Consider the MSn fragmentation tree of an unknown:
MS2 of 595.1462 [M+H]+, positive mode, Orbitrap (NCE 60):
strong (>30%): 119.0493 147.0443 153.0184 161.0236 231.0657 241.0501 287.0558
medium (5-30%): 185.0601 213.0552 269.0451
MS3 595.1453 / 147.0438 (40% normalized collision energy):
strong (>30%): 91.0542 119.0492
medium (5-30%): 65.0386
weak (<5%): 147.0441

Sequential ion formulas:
C30H27O13+, minus C21H20O11 gives C9H7O2+
Q: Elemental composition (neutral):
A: C30H26O13
Q: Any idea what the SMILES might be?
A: c1(O)ccc(C=CC(=O)OCC2OC(Oc3ccc4c(=O)cc(-c5ccc(O)c(O)c5)oc4c3O)C(O)C(O)C2O)cc1
